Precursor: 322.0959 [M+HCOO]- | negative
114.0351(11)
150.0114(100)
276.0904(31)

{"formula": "C14H16ClN3O", "fragments": "276.0904 C14H15ClN3O-, 150.0114 C8H5ClN-, 114.0351 C8H4N-", "smiles": "c1c(C(=O)NCC2CCNC2)[nH]c2ccc(Cl)cc12", "instrument": "Orbitrap ID-X, MSn scans merged into one pseudo-MS2", "collision_energy": "stepped or merged NCE 20/30/40/60"}
